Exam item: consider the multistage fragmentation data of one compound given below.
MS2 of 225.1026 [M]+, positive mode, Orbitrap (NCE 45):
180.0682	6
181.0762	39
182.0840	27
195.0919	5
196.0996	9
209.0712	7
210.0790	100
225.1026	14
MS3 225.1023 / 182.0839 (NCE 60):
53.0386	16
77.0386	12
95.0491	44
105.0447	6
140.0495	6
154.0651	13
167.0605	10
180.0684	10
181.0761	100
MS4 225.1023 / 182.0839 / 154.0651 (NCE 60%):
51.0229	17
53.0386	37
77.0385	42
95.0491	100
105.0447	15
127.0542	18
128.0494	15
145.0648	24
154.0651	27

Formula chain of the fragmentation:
C14H13N2O+, minus C2H3O gives C12H10N2+, minus CH2N gives C11H8N+
FORMULA: C14H13N2O+
SMILES: c1ccc2c(nc3ccccc3[n+]2C)c1OC
NAME: 1-methoxy-5-methylphenazin-5-ium
